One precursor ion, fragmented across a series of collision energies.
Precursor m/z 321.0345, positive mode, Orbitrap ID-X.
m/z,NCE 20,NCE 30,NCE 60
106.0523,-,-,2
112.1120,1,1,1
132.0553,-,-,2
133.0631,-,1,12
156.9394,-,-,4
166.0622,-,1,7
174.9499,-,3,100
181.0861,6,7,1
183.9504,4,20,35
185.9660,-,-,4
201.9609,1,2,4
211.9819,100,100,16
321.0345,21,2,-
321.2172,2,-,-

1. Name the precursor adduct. [M+H]+
2. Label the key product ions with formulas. 211.9819 C7H7BrN3+, 183.9504 C5H3BrN3+, 133.0631 C7H7N3+
3. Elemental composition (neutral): C13H13BrN4O
4. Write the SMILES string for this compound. Cc1cc(OC2CN(c3ncc(Br)cn3)C2)ccn1
